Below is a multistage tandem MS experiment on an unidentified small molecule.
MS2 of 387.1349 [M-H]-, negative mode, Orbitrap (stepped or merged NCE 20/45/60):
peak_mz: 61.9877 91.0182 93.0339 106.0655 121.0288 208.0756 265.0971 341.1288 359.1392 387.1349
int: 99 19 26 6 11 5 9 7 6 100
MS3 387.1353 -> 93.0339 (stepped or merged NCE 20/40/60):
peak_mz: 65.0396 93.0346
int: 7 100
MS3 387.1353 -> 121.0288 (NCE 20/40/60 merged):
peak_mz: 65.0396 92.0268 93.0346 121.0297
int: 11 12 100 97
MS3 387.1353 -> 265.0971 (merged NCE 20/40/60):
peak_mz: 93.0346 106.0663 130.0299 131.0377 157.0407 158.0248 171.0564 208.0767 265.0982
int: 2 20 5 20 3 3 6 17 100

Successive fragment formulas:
C23H19N2O4- -(C17H14N2O3)-> C6H5O-
C23H19N2O4- -(C16H14N2O2)-> C7H5O2-
C23H19N2O4- -(C7H6O2)-> C16H13N2O2-
Formula: C23H20N2O4
Smiles: c1(C(=O)Nc2cc(C(=O)N(C)c3ccccc3)ccc2C)ccc2c(c1)OCO2
